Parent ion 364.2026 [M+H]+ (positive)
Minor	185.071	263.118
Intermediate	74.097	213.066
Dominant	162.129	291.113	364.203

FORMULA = C22H25N3O2
SMILES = CCN(CC)C(C(=O)Nc1cc(-c2ncco2)ccc1C)c1ccccc1
NAME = 2-(diethylamino)-N-[2-methyl-5-(1,3-oxazol-2-yl)phenyl]-2-phenylacetamide
INSTRUMENT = Bruker timsTOF Pro 2
COLLISION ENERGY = 20 eV
CCS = 183.9
